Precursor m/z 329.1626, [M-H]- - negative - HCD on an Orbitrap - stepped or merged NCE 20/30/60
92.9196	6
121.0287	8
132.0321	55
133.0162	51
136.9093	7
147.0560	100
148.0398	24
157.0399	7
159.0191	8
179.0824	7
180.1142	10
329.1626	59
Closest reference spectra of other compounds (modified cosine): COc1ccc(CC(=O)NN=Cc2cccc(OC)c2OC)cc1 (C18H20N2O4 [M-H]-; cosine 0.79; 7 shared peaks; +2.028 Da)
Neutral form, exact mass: 330.1692
Identify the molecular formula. C17H22N4O3
Which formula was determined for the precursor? C17H21N4O3-
Notes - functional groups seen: amide; methoxy; benzene ring; pyrazole
Compound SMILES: COc1cccc(C=NNC(=O)CCc2c(C)n[nH]c2C)c1OC
